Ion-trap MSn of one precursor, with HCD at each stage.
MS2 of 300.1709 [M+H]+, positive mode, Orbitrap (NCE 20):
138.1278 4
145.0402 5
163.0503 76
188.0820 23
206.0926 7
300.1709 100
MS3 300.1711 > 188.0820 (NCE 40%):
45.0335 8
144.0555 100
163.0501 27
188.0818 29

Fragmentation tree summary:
C17H22N3O2+ -(C7H12O)-> C10H10N3O+
1. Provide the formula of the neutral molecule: C17H21N3O2
2. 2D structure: O=C(c1cccc2[nH]cnc12)N1CCOCC2(CCCC2)C1
